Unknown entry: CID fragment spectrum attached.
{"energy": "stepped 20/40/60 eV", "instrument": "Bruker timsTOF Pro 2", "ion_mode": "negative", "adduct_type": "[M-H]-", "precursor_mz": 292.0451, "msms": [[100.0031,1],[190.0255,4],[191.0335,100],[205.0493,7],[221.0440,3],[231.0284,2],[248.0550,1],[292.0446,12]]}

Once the [M-H]- adduct is accounted for, M = 292.0451 + 1.0073 = 293.0524 Da.
51 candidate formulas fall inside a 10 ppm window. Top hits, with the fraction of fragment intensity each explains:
C8H11F4NO6 +0.4 ppm, 100%
C14H12FNO3S +0.6 ppm, 100%
C13H11NO7 -4.0 ppm, 100%
C9H7F4N5O2 -4.1 ppm, 100%
C9H7N7O5 +5.2 ppm, 100%
NOTE: C14H12FNO3S and C13H11NO7 tie on coverage -> reporting C14H12FNO3S (+0.6 ppm, RDBE 9)
Working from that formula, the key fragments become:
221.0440 C12H10FOS-, loss of C2HNO2
191.0335 C11H8FS-, loss of C3H3NO3
190.0255 C11H7FS-, loss of C3H4NO3
Parts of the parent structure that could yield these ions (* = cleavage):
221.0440 *C(=O)c1cc(C)c(-c2ccc(F)cc2)s1
191.0335 *c1cc(C)c(-c2ccc(F)cc2)s1
190.0255 *c1cc(C)c(-c2ccc(F)cc2)s1
Compound: 2-{[5-(4-fluorophenyl)-4-methylthiophen-2-yl]formamido}acetic acid. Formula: C14H12FNO3S. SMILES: C(=O)(NCC(=O)O)c1cc(C)c(-c2ccc(F)cc2)s1.
